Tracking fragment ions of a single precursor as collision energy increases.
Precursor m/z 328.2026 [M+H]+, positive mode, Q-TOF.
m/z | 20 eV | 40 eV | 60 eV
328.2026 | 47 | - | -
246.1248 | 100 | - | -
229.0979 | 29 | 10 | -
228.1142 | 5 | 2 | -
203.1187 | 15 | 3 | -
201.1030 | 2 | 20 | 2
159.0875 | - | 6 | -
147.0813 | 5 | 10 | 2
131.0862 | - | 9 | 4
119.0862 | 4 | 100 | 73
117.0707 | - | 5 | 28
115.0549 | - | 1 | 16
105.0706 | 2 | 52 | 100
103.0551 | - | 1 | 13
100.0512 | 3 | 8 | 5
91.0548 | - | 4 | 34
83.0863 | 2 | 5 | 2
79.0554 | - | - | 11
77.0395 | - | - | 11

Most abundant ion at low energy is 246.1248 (C13H16N3O2+); at high energy it is 105.0706 (C8H9+).
Fragments: 246.1248 C13H16N3O2+; 229.0979 C13H13N2O2+; 203.1187 C12H15N2O+; 201.1030 C12H13N2O+; 119.0862 C9H11+; 117.0707 C9H9+; 105.0706 C8H9+; 103.0551 C8H7+
Formula: C19H25N3O2
Smiles: Cc1cccc(CCc2nc(CC(=O)NC3CCCCC3)no2)c1
